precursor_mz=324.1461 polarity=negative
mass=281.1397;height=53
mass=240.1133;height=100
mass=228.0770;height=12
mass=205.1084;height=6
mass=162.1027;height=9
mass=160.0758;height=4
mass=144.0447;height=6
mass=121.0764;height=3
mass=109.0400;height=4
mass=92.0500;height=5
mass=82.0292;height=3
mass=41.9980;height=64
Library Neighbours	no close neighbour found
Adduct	[M-H]-
Neutral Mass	325.1539
Formula	C17H19N5O2
Diagnostic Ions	41.9980 = cyanate
Smiles	CC1=C(C(=O)Nc2ccccc2)C(c2cn(C)nc2C)NC(=O)N1
Name	4-(1,3-dimethyl-1H-pyrazol-4-yl)-6-methyl-2-oxo-N-phenyl-1,2,3,4-tetrahydro-5-pyrimidinecarboxamide
Instrument	Orbitrap ID-X
Collision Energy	NCE 30
